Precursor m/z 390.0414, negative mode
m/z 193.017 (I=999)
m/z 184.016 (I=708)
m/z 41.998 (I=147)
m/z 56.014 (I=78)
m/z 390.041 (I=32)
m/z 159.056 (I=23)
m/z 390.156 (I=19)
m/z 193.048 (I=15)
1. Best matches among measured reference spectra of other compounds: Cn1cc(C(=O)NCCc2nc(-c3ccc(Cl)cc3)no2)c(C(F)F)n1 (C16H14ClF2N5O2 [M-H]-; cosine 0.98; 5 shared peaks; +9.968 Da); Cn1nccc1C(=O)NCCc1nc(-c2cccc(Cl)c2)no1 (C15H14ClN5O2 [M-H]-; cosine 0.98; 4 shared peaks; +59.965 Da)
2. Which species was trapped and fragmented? [M-H]-
3. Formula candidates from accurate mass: C18H15Cl2N3O3 (-0.9 ppm), C8H14F5N3O7S (+3.6 ppm), C16H14ClN5O3S (-4.9 ppm); 91 CHNOPSFCl formulas within 5 ppm
4. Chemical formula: C18H15Cl2N3O3
5. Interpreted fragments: 193.017 C9H6ClN2O-, 184.016 C8H7ClNO2-, 41.998 CNO-
6. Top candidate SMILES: COc1cc(C(=O)NCCc2nc(-c3cccc(Cl)c3)no2)ccc1Cl
7. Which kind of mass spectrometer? Orbitrap ID-X
8. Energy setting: NCE 15/20/60 merged
